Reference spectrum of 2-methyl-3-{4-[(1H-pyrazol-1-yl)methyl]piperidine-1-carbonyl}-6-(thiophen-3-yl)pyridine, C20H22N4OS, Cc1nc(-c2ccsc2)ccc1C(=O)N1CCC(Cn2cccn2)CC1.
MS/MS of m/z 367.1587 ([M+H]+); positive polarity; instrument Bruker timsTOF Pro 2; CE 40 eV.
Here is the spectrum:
140.0499: 7, 147.0267: 7, 174.0377: 33 [C10H8NS+], 202.0329: 100 [C11H8NOS+], 204.0443: 3
Ion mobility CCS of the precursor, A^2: 194.6
